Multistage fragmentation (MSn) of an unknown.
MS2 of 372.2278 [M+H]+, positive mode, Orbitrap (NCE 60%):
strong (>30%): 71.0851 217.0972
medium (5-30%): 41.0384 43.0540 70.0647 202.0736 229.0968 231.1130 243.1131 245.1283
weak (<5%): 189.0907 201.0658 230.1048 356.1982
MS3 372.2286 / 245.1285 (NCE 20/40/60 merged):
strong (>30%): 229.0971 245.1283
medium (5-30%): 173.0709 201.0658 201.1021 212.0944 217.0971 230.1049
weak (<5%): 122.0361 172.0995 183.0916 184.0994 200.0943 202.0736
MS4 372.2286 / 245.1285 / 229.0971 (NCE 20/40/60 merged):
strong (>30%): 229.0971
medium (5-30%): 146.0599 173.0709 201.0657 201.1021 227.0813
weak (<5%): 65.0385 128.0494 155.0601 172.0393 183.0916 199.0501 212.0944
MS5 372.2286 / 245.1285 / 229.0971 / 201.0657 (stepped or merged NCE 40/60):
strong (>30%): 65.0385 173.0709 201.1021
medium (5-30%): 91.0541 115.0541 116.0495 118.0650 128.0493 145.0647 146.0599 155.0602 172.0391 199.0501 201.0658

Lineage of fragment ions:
C21H30N3O3+, minus C7H13NO gives C14H17N2O2+, minus CH4 gives C13H13N2O2+, minus C2H4 gives C11H9N2O2+
Formula	C21H29N3O3
Name	1-[2-(3,4-DIMETHOXYPHENYL)-4H,5H,6H,7H,8H-PYRAZOLO[1,5-A][1,4]DIAZEPIN-5-YL]-2-ETHYLBUTAN-1-ONE
Smiles	CCC(CC)C(=O)N1CCCn2nc(-c3ccc(OC)c(OC)c3)cc2C1
